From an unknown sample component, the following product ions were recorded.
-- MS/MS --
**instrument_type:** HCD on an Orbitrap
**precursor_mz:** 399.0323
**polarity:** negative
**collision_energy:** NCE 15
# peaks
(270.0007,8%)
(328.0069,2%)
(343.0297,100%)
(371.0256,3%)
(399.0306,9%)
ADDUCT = [M-H]-
FORMULA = C18H13ClN4O3S
GROUPS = ester, benzene ring, pyridine, thiophene, aryl chloride
SMILES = CCOC(=O)c1c(C)nc2sc3c(=O)nn[nH]c3c2c1-c1ccc(Cl)cc1
